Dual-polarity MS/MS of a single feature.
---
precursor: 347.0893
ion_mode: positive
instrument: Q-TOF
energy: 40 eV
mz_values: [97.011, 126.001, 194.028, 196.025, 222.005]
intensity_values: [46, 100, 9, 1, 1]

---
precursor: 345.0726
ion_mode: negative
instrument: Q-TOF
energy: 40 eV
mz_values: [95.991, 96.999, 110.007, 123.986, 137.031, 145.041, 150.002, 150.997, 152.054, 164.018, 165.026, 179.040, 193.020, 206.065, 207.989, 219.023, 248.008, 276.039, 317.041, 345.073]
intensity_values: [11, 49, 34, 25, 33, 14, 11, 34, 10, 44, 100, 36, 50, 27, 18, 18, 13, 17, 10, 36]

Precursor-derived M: 346.0820 from 347.0893 as [M+H]+; 346.0799 from 345.0726 as [M-H]-.
{"formula": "C17H18N2O2S2", "fragments": "from the [M+H]+ precursor, 194.028 C9H8NO2S+; 126.001 C5H4NOS+; 97.011 C5H5S+", "smiles": "C1CC1C(=O)Nc1ccc(C(=O)N(Cc2ccsc2)C2CC2)s1"}
